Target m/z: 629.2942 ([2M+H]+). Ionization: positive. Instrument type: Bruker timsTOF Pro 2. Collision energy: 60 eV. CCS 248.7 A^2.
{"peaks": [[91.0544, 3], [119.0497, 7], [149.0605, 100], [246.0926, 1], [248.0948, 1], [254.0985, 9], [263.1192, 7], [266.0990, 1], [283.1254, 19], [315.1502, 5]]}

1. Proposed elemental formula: C18H19FN2O2
2. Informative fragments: 91.0544 = benzyl/tropylium
3. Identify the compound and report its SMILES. c1ccc(C(=O)Nc2ccc3c(c2F)CCNC3)c(COC)c1
